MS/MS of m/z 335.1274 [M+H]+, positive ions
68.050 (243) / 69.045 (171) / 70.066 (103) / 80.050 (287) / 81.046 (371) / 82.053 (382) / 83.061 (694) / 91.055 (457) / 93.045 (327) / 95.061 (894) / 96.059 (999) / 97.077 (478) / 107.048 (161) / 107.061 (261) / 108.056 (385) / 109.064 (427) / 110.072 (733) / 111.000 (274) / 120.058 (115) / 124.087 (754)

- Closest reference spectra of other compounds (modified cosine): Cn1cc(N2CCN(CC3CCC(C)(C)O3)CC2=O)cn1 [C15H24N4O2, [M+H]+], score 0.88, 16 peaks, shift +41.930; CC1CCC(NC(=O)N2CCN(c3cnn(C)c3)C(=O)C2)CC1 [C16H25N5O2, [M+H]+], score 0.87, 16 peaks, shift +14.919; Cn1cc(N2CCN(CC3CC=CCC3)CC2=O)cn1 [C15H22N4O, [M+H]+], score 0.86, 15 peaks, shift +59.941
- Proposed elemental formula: C16H19ClN4O2
- Assigned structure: Cn1cc(N2CCN(CCOc3ccc(Cl)cc3)CC2=O)cn1
- MS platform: Bruker timsTOF Pro 2
- Which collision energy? 60 eV
- CCS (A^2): 187.9
